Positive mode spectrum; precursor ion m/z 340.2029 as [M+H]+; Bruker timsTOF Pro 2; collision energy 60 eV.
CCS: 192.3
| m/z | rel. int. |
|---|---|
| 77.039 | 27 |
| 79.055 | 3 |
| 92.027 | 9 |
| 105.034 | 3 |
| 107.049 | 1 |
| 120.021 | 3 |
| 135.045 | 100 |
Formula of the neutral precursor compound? C20H25N3O2. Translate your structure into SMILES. COc1ccccc1C(=O)Nc1ccc(CN2CCN(C)CC2)cc1.
